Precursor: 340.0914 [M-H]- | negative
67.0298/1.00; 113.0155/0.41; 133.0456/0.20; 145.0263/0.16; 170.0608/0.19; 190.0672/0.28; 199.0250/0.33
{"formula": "C15H14F3N3O3", "groups": "carboxylic acid; amide; benzene ring; pyrazole; trifluoromethyl", "smiles": "CN(Cc1ccccc1C(F)(F)F)C(=O)Cn1cc(C(=O)O)cn1", "instrument": "Orbitrap ID-X", "collision_energy": "NCE 60%"}
